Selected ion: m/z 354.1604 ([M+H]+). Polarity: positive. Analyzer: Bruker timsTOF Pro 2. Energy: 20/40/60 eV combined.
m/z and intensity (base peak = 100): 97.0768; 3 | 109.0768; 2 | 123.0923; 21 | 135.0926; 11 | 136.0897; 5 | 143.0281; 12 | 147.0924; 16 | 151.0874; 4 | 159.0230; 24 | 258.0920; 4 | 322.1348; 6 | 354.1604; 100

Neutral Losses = CH4O (methanol) to 322.1348
Formula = C15H23N5O3S
Rdbe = 7
Smiles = COC1CC(c2nc(C)c(C)[nH]2)N(S(=O)(=O)c2cnn(C)c2C)C1
